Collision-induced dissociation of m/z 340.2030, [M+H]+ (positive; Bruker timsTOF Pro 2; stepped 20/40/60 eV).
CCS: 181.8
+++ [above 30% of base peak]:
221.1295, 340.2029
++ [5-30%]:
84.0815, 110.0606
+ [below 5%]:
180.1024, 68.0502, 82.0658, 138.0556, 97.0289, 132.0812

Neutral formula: C20H25N3O2
Give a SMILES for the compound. Cc1noc(C)c1CC(=O)N1CCCC1CN1CCc2ccccc21
